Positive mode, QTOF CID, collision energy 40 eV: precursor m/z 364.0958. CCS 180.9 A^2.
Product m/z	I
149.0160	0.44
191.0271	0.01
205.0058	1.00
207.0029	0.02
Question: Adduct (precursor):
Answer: [M+H]+
Question: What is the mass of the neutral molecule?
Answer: 363.0874
Question: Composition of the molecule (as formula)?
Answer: C18H18ClNO5
Question: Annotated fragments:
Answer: 205.0058 C11H6ClO2+, 149.0160 C9H6Cl+
Question: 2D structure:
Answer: O=C(O)CN(C(=O)c1ccc(-c2ccccc2Cl)o1)C1CCOCC1
